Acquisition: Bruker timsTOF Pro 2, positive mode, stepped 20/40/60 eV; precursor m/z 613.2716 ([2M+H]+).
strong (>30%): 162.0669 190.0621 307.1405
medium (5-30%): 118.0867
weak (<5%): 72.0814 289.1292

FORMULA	C14H18N4O4
NAME	2-(2-{5-methyl-7-oxo-4H,7H-pyrazolo[1,5-a]pyrimidin-6-yl}-N-propylacetamido)acetic acid
SMILES	CCCN(CC(=O)O)C(=O)Cc1c(C)[nH]c2ccnn2c1=O
